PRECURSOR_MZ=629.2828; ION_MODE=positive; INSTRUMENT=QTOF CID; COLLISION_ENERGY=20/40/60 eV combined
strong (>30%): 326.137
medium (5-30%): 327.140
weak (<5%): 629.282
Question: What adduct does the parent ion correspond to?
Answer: [2M+Na]+
Question: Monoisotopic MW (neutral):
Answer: 303.1471
Question: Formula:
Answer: C17H21NO4
Question: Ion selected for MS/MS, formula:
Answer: C34H42N2NaO8+
Question: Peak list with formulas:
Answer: 326.137 C17H21NNaO4+
